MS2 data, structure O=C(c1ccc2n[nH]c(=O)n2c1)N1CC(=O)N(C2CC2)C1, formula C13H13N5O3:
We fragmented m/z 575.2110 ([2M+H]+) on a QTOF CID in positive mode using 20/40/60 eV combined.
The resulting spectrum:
# Peak m/z  RA  assignment
162.031  11  C7H4N3O2+
191.057  46  C8H7N4O2+
219.052  10  C9H7N4O3+
288.110  100  C13H14N5O3+
Ion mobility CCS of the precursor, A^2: 238.4
